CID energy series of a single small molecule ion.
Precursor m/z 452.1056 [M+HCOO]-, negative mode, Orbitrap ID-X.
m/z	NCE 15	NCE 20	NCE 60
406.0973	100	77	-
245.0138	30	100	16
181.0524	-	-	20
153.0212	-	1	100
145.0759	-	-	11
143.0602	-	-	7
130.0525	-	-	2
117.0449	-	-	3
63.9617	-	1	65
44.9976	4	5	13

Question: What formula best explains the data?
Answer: C19H22ClN3O3S
Question: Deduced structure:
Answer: c1ccccc1CCCNC(=O)Nc1ccc(Cl)c(N2CCCS2(=O)=O)c1
